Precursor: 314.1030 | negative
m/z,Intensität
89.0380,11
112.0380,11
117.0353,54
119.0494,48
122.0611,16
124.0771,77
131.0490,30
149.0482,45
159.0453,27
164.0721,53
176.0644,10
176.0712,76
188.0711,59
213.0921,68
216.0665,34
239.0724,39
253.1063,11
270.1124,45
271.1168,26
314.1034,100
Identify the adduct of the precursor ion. [M-H]-. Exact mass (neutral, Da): 315.1107. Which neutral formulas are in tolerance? C17H17NO5 (-1.3 ppm), C12H17F4NO4 (+2.9 ppm), C7H19Cl2N9O (+4.2 ppm), C11H15F2N7S (+8.0 ppm), C11H19F2NO7 (-8.5 ppm); 45 CHNOPSFCl formulas within 10 ppm. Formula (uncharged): C17H17NO5. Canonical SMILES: Cc1oc(CN(C)C(=O)C2Cc3ccccc3O2)cc1C(=O)O. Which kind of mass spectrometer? Bruker timsTOF Pro 2. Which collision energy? stepped 20/40/60 eV. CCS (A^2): 273.3.
